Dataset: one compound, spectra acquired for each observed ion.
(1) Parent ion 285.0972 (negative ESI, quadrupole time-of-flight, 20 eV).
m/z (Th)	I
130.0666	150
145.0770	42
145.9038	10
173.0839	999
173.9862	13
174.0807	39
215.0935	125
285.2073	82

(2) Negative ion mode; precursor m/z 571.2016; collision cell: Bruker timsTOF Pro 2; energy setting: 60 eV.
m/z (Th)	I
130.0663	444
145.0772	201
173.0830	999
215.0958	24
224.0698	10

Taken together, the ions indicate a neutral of 286.1045 from 285.0972 as [M-H]-; 286.1044 from 571.2016 as [2M-H]-.
1. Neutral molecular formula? C12H13F3N4O
2. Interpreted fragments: from the [2M-H]- precursor, 173.0830 C9H9N4-
3. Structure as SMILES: Cc1ccc(Cc2nnn(CC(O)C(F)(F)F)n2)cc1
